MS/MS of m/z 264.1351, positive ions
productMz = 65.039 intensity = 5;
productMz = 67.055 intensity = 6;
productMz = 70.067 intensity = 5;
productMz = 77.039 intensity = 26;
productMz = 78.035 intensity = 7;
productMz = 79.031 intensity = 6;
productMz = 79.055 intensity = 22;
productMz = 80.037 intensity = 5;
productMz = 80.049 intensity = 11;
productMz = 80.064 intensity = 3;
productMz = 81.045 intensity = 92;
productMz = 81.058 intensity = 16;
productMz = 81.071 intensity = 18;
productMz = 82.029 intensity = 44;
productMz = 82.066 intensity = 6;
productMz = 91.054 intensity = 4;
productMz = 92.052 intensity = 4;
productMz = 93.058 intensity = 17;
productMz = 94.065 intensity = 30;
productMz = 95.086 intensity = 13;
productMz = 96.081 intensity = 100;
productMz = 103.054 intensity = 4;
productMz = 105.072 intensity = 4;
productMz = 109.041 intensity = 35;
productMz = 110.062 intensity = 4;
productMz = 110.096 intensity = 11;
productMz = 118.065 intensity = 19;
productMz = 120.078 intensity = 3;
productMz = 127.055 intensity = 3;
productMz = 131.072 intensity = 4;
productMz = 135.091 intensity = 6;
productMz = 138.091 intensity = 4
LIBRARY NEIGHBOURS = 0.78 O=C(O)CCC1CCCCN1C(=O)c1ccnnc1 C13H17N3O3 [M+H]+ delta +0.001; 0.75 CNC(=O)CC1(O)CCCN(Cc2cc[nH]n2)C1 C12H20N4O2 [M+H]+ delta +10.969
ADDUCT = [M+H]+
NEUTRAL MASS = 263.1270
CANDIDATE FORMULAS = C13H17N3O3 (+3.2 ppm), C12H22ClNO3 (-3.8 ppm), C7H18N7O2P (+7.1 ppm), C13H17F4N (-7.2 ppm), C8H17F4N3O2 (+8.1 ppm); 12 CHNOPSFCl formulas within 10 ppm
FORMULA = C13H17N3O3
PRECURSOR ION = C13H18N3O3+
SMILES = O=C(O)CCC1CCCN(C(=O)c2ccnnc2)C1
INSTRUMENT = Bruker timsTOF Pro 2
COLLISION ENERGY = 60 eV
CCS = 159.0
